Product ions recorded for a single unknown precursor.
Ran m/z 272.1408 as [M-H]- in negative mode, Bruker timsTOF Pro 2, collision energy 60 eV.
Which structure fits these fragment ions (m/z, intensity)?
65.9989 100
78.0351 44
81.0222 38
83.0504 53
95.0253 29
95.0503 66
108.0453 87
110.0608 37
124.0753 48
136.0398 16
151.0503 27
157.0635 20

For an [M-H]- ion, the uncharged species has mass 272.1408 + 1.0073 = 273.1481 Da.
There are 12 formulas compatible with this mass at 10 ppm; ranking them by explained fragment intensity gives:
C15H19N3O2 +1.3 ppm, 100%
C8H16FN9O +6.9 ppm, 97%
C12H20FN3O3 -2.9 ppm, 96%
C13H24NO3P -4.8 ppm, 96%
C14H24ClNO2 -5.4 ppm, 94%
Assigned: C15H19N3O2; ppm error +1.3; rings + double bonds 8.
Formulas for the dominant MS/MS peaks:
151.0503 C7H7N2O2-, loss of C8H11N
136.0398 C7H6NO2-, loss of C8H12N2
124.0753 C7H10NO-, loss of C8H8N2O
110.0608 C6H8NO-, loss of C9H10N2O
108.0453 C6H6NO-, loss of C9H12N2O
95.0503 C6H7O-, loss of C9H11N3O
95.0253 C4H3N2O-, loss of C11H15NO
81.0222 C4H3NO-, loss of C11H15N2O
78.0351 C5H4N-, loss of C10H14N2O2
Rough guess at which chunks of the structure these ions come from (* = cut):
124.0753 *c1c(C)noc1C(C)C
81.0222 *c1onc(C)c1*
78.0351 *c1cccnc1
ID: Cc1noc(C(C)C)c1C(=O)NC(C)c1cccnc1  FORMULA: C15H19N3O2
